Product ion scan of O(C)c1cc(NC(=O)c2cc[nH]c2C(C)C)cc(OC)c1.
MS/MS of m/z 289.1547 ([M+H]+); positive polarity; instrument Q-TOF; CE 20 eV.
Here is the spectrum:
• 154.087 — 1000 = C8H12NO2+
• 136.076 — 642 = C8H10NO+
• 110.097 — 285 = C7H12N+
• 289.155 — 183 = C16H21N2O3+
• 68.050 — 23 = C4H6N+
Ion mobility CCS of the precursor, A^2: 174.2
